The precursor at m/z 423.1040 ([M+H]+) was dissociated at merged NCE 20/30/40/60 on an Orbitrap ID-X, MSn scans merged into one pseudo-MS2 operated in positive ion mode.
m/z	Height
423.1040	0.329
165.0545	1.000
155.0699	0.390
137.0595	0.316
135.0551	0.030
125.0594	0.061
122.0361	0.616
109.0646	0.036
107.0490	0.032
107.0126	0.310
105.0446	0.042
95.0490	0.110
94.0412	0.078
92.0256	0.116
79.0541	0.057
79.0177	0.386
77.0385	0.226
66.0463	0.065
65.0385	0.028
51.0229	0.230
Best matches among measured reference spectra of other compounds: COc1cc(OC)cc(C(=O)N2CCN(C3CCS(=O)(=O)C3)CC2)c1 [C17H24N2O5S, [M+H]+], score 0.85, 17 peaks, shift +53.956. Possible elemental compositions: C22H25Cl2O2P (-0.5 ppm), C19H22N2O5S2 (-0.7 ppm), C14H21Cl2FN8S (-0.9 ppm); 131 CHNOPSFCl formulas within 5 ppm. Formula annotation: C19H22N2O5S2. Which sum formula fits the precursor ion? C19H23N2O5S2+. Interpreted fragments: 165.0545 C9H9O3+; 137.0595 C8H9O2+; 122.0361 C7H6O2+; 79.0177 C5H3O+; 51.0229 C4H3+. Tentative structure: COc1cc(OC)cc(C(=O)N2CC3CC2CC3NS(=O)(=O)c2cccs2)c1.
